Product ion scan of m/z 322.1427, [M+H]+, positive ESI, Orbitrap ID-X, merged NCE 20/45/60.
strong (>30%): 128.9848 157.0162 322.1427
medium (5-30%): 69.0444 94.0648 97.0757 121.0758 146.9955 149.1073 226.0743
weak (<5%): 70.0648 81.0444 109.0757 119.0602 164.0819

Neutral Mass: 321.1356
Precursor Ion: C15H21ClN5O+
Fragments: 226.0743 C10H13ClN3O+, 157.0162 C6H6ClN2O+, 149.1073 C9H13N2+, 128.9848 C4H2ClN2O+, 121.0758 C7H9N2+
Formula: C15H20ClN5O
Rdbe: 8
Groups: amide; pyrrolidine; pyrazole; aryl chloride
Name: 5-[1-(4-CHLORO-1-ETHYL-1H-PYRAZOLE-5-CARBONYL)PYRROLIDIN-2-YL]-1-ETHYL-1H-PYRAZOLE
Smiles: CCn1nccc1C1CCCN1C(=O)c1c(Cl)cnn1CC
